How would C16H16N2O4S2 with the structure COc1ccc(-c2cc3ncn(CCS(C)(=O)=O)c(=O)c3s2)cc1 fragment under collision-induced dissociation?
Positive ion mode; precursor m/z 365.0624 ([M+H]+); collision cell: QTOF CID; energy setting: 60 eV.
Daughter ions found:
78.986 / 107
108.058 / 101
132.058 / 160
134.061 / 208
158.061 / 277
159.069 / 291
160.022 / 92
170.061 / 203
176.030 / 171
188.017 / 268
200.041 / 119
203.041 / 656
216.012 / 306
216.036 / 347
228.037 / 91
231.036 / 999
242.052 / 88
244.031 / 193
258.046 / 84
259.055 / 90
CCS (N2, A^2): 184.6
